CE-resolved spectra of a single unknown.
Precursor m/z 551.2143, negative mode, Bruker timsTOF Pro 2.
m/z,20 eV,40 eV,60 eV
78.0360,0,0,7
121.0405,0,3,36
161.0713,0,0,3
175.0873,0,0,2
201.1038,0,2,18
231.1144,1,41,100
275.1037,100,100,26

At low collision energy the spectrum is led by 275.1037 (C14H15N2O4-); at high energy, 231.1144 (C13H15N2O2-) takes over.
ADDUCT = [2M-H]-
FRAGMENTS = 275.1037 C14H15N2O4-; 231.1144 C13H15N2O2-; 201.1038 C12H13N2O-; 121.0405 C6H5N2O-
FORMULA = C14H16N2O4
SMILES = O=C(c1cccnc1)N1CC2COCCC2(C(=O)O)C1
